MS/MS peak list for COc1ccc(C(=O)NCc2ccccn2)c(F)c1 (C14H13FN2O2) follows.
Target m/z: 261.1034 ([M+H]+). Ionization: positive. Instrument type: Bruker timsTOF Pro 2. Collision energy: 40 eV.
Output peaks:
DOMINANT (30-100%) | 153.036 [C8H6FO2+]
INTERMEDIATE (5-30%) | 95.029 [C6H4F+] 123.037
MINOR (0-5%) | 110.017 [C6H3FO+]
Ion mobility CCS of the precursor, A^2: 151.7
